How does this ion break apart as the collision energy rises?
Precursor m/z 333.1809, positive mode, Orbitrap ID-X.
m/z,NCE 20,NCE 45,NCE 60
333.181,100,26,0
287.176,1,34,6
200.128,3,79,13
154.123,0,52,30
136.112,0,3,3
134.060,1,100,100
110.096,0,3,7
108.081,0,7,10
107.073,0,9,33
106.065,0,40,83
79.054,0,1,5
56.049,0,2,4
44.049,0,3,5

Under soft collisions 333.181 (C18H25N2O4+) leads; under hard collisions 134.060 (C8H8NO+) leads.
1. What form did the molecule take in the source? [M+H]+
2. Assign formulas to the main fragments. 287.176 C17H23N2O2+; 200.128 C10H18NO3+; 154.123 C9H16NO+; 134.060 C8H8NO+; 108.081 C7H10N+; 107.073 C7H9N+; 106.065 C7H8N+
3. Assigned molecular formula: C18H24N2O4
4. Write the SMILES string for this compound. Cc1ccncc1CC(=O)N1CCC(C2CCC(C(=O)O)O2)CC1
